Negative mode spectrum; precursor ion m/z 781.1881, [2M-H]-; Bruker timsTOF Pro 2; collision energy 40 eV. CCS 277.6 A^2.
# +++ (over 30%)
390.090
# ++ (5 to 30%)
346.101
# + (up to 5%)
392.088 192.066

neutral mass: 391.0987
precursor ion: C40H37Cl2F2N2O8-
formula: C20H19ClFNO4
groups: carboxylic acid; amide; benzene ring; aryl fluoride; aryl chloride
smiles: O=C(CCc1ccc(C(=O)O)cc1)NC1CCOC1c1ccc(Cl)c(F)c1
